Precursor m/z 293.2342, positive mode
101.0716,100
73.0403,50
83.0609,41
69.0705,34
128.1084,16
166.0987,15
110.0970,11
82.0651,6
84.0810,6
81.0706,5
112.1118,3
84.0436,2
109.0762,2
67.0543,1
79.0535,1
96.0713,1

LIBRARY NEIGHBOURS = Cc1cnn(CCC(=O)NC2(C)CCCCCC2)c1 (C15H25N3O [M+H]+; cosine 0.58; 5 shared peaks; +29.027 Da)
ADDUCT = [M+H]+
CANDIDATE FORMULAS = C16H28N4O (+2.1 ppm), C14H33N2O2P (-3.6 ppm), C15H32O5 (+6.7 ppm), C9H25FN10 (+7.4 ppm); 7 CHNOPSFCl formulas within 10 ppm
FORMULA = C16H28N4O
FRAGMENTS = 101.0716 C4H9N2O+, 83.0609 C4H7N2+, 73.0403 C2H5N2O+
RDBE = 5
GROUPS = urea; imidazole
SMILES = Cc1nccn1CCCNC(=O)NC(C)C1CCCCC1
INSTRUMENT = Bruker timsTOF Pro 2
COLLISION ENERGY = 60 eV
CCS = 178.0
